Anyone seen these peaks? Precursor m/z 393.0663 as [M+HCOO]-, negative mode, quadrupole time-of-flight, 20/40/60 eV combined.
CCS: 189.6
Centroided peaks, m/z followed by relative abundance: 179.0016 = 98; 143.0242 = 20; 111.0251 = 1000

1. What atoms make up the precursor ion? C18H15ClFN2O5-
2. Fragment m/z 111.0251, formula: C6H4FO-
3. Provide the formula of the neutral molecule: C17H14ClFN2O3
4. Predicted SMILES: O=c1c2ccc(Cl)cc2ncn1CC(O)COc1ccc(F)cc1
5. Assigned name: 7-chloro-3-[3-(4-fluorophenoxy)-2-hydroxypropyl]-3,4-dihydroquinazolin-4-one
